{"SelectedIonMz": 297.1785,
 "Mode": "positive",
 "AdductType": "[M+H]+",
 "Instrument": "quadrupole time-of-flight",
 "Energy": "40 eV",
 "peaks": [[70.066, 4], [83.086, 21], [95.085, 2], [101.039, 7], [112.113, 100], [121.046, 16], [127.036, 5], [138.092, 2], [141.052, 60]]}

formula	C16H22F2N2O
smiles	CC1(C)CN(C(=O)CCc2cc(F)ccc2F)CCC1N
